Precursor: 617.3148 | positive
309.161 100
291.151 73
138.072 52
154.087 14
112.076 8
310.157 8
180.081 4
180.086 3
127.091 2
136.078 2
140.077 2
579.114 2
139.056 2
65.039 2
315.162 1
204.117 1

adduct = [2M+H]+
neutral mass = 308.1536
formula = C16H21FN2O3
fragments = 309.161 C16H22FN2O3+, 154.087 C8H12NO2+, 112.076 C6H10NO+
smiles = O=C(CC1CCCCC(=O)N1)NCc1ccc(CO)c(F)c1
instrument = Bruker timsTOF Pro 2
collision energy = stepped 20/40/60 eV
ccs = 224.4
